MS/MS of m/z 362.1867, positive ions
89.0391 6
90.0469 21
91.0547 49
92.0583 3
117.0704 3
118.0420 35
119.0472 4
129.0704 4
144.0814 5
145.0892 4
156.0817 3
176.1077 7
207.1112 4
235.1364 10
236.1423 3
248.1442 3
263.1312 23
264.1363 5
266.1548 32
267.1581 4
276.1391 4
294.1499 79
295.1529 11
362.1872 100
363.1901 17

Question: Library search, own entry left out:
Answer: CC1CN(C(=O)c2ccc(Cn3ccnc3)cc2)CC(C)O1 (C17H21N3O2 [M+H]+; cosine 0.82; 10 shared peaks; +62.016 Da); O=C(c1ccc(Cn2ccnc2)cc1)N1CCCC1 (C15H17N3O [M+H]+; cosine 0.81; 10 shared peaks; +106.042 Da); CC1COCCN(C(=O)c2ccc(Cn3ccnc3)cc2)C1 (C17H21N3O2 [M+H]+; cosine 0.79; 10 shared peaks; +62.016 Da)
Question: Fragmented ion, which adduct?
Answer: [M+H]+
Question: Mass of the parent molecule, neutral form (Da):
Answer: 361.1790
Question: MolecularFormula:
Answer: C22H23N3O2
Question: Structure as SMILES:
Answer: O=C(c1ccc(Cn2ccnc2)cc1)N1CCC(CO)(c2ccccc2)C1
Question: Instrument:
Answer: Bruker timsTOF Pro 2
Question: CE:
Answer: stepped 20/40/60 eV
Question: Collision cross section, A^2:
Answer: 201.8
